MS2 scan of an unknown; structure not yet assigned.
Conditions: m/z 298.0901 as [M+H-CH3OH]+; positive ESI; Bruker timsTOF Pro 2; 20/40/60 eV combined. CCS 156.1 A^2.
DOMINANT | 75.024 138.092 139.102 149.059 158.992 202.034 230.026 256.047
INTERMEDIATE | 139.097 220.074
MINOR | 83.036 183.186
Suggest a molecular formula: C15H20FNO4S
Putative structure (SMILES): COC1CCC2OCCN(S(=O)(=O)c3ccccc3F)C2C1
